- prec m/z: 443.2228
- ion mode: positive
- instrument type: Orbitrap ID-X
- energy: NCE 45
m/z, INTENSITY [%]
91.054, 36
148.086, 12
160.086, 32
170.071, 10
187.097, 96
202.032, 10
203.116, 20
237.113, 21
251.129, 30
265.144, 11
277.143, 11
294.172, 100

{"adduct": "[M+H]+", "candidate_formulas": "C17H25F3N10O (-2.2 ppm), C21H40ClFO2S2 (+2.9 ppm), C27H27FN4O (-3.1 ppm), C16H33Cl2FN8O (+3.8 ppm); 66 CHNOPSFCl formulas within 5 ppm", "formula": "C27H27FN4O", "smiles": "O=C(CCc1cn(Cc2ccccc2F)c2ccccc12)N1CCN(c2ccccn2)CC1", "name": "3-{1-[(2-FLUOROPHENYL)METHYL]-1H-INDOL-3-YL}-1-[4-(PYRIDIN-2-YL)PIPERAZIN-1-YL]PROPAN-1-ONE"}
